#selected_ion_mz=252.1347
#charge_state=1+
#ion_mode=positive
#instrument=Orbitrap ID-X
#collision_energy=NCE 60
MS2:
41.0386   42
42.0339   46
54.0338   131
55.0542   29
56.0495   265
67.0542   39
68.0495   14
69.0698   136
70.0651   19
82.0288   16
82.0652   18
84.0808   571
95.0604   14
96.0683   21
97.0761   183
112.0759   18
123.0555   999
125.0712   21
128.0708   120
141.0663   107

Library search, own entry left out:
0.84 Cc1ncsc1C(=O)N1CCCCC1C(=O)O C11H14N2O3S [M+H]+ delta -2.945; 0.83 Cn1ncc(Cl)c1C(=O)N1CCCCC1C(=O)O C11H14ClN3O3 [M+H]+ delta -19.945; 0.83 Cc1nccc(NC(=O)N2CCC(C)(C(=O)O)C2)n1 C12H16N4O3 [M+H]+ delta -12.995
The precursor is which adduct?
[M+H]+
Formula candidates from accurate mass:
C12H17N3O3 (+1.7 ppm), C9H18FN3O4 (-2.8 ppm), C10H22NO4P (-4.9 ppm); 4 CHNOPSFCl formulas within 5 ppm
Which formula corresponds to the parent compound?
C12H17N3O3
Going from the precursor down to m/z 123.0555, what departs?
C6H11NO2
Candidate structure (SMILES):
Cc1cc(C(=O)N2CCCCC2C(=O)O)n(C)n1
